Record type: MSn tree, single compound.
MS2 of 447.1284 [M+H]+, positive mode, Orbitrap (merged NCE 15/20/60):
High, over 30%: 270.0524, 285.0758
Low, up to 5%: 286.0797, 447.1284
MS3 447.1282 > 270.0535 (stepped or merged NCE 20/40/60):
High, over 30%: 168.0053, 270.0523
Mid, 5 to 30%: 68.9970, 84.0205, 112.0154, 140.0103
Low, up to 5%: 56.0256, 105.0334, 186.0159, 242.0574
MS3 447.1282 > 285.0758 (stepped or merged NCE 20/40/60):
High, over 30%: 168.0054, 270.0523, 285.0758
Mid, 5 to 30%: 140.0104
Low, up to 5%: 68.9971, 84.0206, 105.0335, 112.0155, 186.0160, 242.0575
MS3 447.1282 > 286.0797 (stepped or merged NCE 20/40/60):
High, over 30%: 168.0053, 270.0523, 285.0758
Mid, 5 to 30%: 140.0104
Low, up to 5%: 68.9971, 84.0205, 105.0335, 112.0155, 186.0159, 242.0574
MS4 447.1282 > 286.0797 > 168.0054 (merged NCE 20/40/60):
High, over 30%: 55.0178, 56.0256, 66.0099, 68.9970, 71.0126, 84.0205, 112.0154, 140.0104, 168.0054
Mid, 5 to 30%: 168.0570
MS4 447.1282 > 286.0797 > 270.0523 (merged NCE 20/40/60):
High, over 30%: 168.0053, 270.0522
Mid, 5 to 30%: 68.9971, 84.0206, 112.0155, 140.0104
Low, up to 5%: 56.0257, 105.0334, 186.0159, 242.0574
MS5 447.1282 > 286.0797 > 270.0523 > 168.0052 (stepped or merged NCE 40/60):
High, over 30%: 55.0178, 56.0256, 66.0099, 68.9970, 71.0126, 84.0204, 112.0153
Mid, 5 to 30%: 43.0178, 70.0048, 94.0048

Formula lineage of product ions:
C22H23O10+ -(C7H13O5)-> C15H10O5+
C22H23O10+ -(C6H10O5)-> C16H13O5+
{"formula": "C22H22O10", "class": "Phenylpropanoids and polyketides > Flavonoids", "smiles": "COc1c(OC2OC(CO)C(O)C(O)C2O)cc2oc(-c3ccccc3)cc(=O)c2c1O", "name": "Oroxylin 7-O-glucoside"}
